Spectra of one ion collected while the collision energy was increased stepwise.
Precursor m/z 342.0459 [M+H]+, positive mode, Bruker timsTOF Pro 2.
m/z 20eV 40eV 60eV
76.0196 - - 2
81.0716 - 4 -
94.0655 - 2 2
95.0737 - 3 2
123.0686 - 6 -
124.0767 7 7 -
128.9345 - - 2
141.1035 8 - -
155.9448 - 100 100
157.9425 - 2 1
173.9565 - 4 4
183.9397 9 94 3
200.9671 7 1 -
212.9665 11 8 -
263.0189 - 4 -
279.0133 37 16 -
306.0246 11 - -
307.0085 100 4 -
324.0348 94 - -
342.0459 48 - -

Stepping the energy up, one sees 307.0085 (C13H12BrN2O2+) lose its lead to 155.9448 (C5H3BrN+).
{"fragments": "324.0348 C13H15BrN3O2+, 307.0085 C13H12BrN2O2+, 306.0246 C13H13BrN3O+, 279.0133 C12H12BrN2O+, 212.9665 C7H6BrN2O+, 183.9397 C6H3BrNO+, 155.9448 C5H3BrN+", "formula": "C13H16BrN3O3", "smiles": "NC(=O)CC1(O)CCCN(C(=O)c2ncccc2Br)C1"}
